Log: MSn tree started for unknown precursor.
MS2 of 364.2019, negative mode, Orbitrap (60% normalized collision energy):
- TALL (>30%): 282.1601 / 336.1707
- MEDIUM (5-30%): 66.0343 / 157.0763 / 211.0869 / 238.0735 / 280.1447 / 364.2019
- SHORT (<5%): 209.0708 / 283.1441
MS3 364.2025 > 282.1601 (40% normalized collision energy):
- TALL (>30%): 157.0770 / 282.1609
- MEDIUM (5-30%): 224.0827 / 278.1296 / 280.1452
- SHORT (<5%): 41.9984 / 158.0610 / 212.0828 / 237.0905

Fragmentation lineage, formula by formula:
C22H26N3O2- -(C5H6O)-> C17H20N3O-
- Precursor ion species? [M-H]-
- Identify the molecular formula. C22H27N3O2
- Common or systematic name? N-[5-(AZEPANE-1-CARBONYL)-2-METHYLQUINOLIN-7-YL]CYCLOBUTANECARBOXAMIDE
- Elucidated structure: Cc1ccc2c(C(=O)N3CCCCCC3)cc(NC(=O)C3CCC3)cc2n1
